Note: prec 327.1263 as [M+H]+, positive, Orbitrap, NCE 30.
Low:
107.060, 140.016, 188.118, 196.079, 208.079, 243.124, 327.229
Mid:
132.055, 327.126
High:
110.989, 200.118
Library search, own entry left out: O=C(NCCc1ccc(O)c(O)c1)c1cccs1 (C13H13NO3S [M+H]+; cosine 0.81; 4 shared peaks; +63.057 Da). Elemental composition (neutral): C17H18N4OS. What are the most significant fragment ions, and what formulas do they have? 200.118 C12H14N3+, 132.055 C7H6N3+, 110.989 C5H3OS+. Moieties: amide, nitrile, pyridine, piperidine, thiophene. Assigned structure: N#Cc1cccnc1N1CCC(CNC(=O)c2cccs2)CC1.
